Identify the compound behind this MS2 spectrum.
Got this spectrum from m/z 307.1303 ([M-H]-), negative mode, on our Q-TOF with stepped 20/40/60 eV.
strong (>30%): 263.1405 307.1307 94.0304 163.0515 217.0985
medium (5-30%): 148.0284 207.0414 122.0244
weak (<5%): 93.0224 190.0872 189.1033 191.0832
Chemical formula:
C15H20N2O5
Please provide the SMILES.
CCOC1CC(NC(=O)c2cc[nH]c(=O)c2)(C(=O)O)C1(C)C
Compound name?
3-ethoxy-2,2-dimethyl-1-(2-oxo-1,2-dihydropyridine-4-amido)cyclobutane-1-carboxylic acid
